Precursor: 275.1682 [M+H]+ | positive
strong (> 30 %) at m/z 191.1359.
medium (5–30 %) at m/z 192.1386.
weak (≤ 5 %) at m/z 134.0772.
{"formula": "C12H20F2N4O", "groups": "tertiary amine; piperazine", "smiles": "Cc1noc(C(C)N2CCN(CC(C)(F)F)CC2)n1", "name": "1-(2,2-difluoropropyl)-4-[1-(3-methyl-1,2,4-oxadiazol-5-yl)ethyl]piperazine", "instrument": "Bruker timsTOF Pro 2", "collision_energy": "20 eV", "ccs": "159.6"}
